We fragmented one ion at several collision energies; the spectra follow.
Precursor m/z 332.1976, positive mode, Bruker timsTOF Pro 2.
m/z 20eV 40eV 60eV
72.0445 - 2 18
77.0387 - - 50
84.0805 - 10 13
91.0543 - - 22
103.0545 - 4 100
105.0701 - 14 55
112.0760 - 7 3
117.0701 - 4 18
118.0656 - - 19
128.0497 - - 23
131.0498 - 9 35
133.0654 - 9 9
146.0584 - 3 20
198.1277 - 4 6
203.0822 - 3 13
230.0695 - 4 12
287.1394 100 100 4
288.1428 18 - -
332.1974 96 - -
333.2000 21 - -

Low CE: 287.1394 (C16H19N2O3+) most intense. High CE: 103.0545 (C8H7+) most intense.
Q: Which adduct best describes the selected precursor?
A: [M+H]+
Q: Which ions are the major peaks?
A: 287.1394 C16H19N2O3+, 203.0822 C11H11N2O2+, 131.0498 C9H7O+, 128.0497 C9H6N+, 118.0656 C8H8N+, 117.0701 C9H9+, 105.0701 C8H9+, 103.0545 C8H7+
Q: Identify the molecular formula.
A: C18H25N3O3
Q: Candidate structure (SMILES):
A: CN(C)C(=O)c1cccc(CCN2C(=O)NC(C(C)(C)C)C2=O)c1
